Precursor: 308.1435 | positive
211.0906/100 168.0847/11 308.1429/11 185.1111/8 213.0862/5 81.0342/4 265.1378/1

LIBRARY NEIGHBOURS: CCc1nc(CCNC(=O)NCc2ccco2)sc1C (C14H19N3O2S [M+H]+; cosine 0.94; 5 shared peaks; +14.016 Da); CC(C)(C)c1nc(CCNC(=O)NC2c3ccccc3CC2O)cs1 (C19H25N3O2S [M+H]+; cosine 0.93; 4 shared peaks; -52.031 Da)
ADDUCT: [M+H]+
FORMULA: C15H21N3O2S
SMILES: CC(C)(C)c1csc(CCNC(=O)NCc2ccco2)n1
INSTRUMENT: Bruker timsTOF Pro 2
COLLISION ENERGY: 20 eV
CCS: 172.7
